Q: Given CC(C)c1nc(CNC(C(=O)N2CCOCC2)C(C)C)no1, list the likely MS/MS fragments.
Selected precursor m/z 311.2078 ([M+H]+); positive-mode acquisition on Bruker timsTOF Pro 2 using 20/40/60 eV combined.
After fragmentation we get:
dominant [>30%]: 196.145 [C10H18N3O+],84.081 [C5H10N+],100.076 [C5H10NO+] | intermediate [5-30%]: 311.209 [C15H27N4O3+],126.103 [C6H12N3+],199.145 [C10H19N2O2+],109.076 [C6H9N2+] | minor [<5%]: 127.087 [C6H11N2O+]
Collision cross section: 177.1
